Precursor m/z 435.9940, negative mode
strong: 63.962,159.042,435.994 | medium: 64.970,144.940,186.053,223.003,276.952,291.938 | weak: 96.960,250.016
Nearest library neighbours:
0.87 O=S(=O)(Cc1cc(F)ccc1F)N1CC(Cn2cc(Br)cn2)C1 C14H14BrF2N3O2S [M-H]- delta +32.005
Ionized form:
[M-H]-
Deduce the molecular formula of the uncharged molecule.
C15H15BrF3N3O2S
Annotate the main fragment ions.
250.016 C9H7F3NO2S-; 64.970 HO2S-; 63.962 O2S-
Which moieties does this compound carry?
sulfonamide; benzene ring; pyrazole; trifluoromethyl; aryl bromide
Structure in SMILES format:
O=S(=O)(Cc1ccc(C(F)(F)F)cc1)N1CC(Cn2cc(Br)cn2)C1
Instrument:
Orbitrap ID-X
Energy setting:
NCE 20
